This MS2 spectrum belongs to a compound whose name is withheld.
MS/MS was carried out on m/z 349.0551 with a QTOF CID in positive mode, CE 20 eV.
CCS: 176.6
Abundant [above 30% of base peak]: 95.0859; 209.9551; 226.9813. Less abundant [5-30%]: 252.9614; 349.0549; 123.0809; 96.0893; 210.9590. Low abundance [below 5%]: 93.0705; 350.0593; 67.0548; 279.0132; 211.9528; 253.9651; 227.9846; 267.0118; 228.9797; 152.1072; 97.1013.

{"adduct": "[M+H]+", "neutral_mass": "348.0473", "precursor_ion": "C16H18BrN2O2+", "fragments": "252.9614 C9H6BrN2O2+; 226.9813 C8H8BrN2O+; 209.9551 C8H5BrNO+; 123.0809 C8H11O+; 95.0859 C7H11+", "formula": "C16H17BrN2O2", "groups": "amide, benzene ring, aryl bromide", "smiles": "C1CC1C(C(=O)NCc1nc2cc(Br)ccc2o1)C1CC1"}
